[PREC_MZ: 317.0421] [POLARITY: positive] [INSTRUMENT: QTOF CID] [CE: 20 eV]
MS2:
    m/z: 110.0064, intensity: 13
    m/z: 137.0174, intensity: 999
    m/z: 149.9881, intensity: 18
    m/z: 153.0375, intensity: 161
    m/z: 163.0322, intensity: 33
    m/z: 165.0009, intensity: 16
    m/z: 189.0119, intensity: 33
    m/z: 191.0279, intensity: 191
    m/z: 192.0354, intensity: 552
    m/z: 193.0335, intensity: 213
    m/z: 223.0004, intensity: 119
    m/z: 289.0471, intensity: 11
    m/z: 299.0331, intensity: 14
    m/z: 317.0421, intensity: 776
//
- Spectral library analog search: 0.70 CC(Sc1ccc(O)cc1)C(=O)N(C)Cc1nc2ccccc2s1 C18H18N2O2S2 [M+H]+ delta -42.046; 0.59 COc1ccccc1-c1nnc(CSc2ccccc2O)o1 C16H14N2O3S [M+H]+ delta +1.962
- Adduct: [M+H]+
- How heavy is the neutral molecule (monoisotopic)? 316.0340
- Which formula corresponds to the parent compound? C15H12N2O2S2
- Fragment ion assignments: 223.0004 C9H7N2OS2+; 192.0354 C9H8N2OS+; 191.0279 C9H7N2OS+; 153.0375 C8H9OS+; 137.0174 C6H5N2S+
- Structure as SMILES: N#Cc1ccsc1N1CCC(Sc2ccccc2O)C1=O
- Compound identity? 2-{3-[(2-hydroxyphenyl)sulfanyl]-2-oxopyrrolidin-1-yl}thiophene-3-carbonitrile
